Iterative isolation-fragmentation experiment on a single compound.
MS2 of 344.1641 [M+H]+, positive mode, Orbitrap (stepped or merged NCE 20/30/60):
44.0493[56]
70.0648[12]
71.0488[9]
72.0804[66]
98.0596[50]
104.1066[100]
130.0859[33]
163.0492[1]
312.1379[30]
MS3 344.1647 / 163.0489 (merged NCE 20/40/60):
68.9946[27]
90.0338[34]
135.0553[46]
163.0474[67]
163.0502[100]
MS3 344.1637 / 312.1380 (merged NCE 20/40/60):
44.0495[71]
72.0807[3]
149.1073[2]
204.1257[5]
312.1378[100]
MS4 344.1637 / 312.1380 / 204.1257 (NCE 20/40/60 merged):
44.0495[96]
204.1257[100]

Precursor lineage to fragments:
C15H26N3O4S+, minus CH4O gives C14H22N3O3S+, minus C2H6NO2S gives C12H16N2O+
1. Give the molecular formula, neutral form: C15H25N3O4S
2. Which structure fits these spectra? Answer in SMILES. c1c(NC(=O)N(C)CCCOC)ccc(S(=O)(=O)N(C)C)c1C
